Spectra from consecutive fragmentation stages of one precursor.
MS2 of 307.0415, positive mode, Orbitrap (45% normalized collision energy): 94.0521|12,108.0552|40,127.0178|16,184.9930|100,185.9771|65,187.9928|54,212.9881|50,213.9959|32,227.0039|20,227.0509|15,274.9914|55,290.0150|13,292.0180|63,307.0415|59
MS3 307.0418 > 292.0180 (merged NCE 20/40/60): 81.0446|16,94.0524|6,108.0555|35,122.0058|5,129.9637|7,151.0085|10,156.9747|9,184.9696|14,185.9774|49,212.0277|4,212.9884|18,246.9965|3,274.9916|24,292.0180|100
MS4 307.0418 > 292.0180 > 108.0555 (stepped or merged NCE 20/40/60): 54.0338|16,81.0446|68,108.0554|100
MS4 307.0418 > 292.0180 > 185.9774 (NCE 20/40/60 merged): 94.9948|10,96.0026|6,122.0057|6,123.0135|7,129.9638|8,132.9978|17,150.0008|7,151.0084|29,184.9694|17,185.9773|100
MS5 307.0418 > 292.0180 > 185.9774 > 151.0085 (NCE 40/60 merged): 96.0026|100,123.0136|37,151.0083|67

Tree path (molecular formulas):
C13H12ClN4OS+ -(CH3)-> C12H9ClN4OS+ -(C7H3ClNOS)-> C5H6N3+
C13H12ClN4OS+ -(CH3)-> C12H9ClN4OS+ -(C5H4N3)-> C7H5ClNOS+ -(Cl)-> C7H5NOS+
1. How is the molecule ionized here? [M+H]+
2. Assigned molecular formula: C13H11ClN4OS
3. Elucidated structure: COc1ccc(Cl)c2sc(NCc3ncccn3)nc12
